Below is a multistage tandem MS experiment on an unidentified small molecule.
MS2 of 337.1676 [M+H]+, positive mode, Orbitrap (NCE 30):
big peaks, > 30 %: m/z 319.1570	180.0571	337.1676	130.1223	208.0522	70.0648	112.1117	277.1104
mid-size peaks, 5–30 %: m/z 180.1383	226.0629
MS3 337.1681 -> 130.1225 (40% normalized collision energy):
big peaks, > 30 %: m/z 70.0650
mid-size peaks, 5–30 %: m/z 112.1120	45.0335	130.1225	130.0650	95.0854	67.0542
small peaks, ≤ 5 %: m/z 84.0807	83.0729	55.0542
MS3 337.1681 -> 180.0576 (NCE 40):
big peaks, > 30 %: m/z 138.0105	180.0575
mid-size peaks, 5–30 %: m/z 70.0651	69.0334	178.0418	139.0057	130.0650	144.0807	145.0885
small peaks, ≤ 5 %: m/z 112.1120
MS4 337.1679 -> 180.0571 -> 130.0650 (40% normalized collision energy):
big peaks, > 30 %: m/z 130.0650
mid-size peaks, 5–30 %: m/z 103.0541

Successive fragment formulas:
C18H26ClN2O2+ -(C11H10ClNO)-> C7H16NO+
C18H26ClN2O2+ -(C8H15NO2)-> C10H11ClN+ -(CH3Cl)-> C9H8N+
Q: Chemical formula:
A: C18H25ClN2O2
Q: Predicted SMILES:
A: CC(O)CC1CCCN1C(=O)C1CCN(c2ccccc2Cl)C1
